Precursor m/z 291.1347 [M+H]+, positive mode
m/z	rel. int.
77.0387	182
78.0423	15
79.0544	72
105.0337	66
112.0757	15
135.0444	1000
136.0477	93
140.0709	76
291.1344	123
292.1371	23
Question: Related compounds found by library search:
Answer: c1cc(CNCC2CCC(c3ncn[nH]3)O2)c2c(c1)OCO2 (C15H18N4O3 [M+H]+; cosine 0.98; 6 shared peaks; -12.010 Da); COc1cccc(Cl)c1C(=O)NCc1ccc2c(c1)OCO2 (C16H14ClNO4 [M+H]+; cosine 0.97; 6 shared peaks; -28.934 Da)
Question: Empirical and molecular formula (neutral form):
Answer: C15H18N2O4
Question: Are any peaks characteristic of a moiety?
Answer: 77.0387 = phenyl
Question: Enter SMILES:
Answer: CN1CCC(C(=O)NCc2cccc3c2OCO3)CC1=O
Question: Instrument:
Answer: Bruker timsTOF Pro 2
Question: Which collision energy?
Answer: stepped 20/40/60 eV
Question: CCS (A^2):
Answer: 166.8
